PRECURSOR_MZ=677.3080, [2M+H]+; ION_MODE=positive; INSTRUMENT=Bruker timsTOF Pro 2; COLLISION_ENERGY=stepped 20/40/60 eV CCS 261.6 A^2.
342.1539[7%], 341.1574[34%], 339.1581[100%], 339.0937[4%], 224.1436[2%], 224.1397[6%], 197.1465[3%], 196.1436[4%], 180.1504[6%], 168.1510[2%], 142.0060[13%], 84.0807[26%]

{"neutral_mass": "338.1510", "formula": "C16H23ClN4O2", "fragments": "339.1581 C16H24ClN4O2+; 224.1397 C11H18N3O2+; 196.1436 C10H18N3O+; 180.1504 C10H18N3+; 142.0060 C6H5ClNO+; 84.0807 C5H10N+", "smiles": "O=C1NCCCCC1N1CCN(C(=O)c2cc(Cl)cn2C)CC1"}
